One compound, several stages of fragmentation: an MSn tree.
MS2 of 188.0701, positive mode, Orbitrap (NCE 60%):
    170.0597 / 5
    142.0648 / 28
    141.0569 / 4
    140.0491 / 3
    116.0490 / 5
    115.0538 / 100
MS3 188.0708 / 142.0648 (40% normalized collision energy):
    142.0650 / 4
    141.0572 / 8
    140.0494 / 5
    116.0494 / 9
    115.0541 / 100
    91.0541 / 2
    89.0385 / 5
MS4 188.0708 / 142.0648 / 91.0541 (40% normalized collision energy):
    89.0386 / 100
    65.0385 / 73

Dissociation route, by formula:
C11H10NO2+, minus CH2O2 gives C10H8N+, minus C3HN gives C7H7+
1. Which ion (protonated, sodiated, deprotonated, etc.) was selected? [M+H]+
2. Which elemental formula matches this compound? C11H9NO2
3. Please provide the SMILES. Cc1ccc2cccc(C(=O)O)c2n1
